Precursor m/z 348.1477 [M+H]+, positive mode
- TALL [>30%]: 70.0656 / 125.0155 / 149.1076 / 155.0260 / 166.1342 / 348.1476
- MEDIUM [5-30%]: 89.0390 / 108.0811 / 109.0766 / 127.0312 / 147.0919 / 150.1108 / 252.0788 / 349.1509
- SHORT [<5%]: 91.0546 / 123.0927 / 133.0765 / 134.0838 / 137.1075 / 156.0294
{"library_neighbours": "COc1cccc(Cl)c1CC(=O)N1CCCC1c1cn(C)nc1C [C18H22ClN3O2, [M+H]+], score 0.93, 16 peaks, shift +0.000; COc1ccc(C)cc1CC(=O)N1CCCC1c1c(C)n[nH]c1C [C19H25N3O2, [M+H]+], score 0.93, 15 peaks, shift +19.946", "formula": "C18H22ClN3O2", "precursor_ion": "C18H23ClN3O2+", "diagnostic_ions": "125.0155 = chlorobenzyl, 70.0656 = pyrrolinium (proline/pyrrolidine immonium)", "smiles": "COc1cccc(Cl)c1CC(=O)N1CCCC1c1cnn(C)c1C", "instrument": "Bruker timsTOF Pro 2", "collision_energy": "20/40/60 eV combined", "ccs": "179.1"}
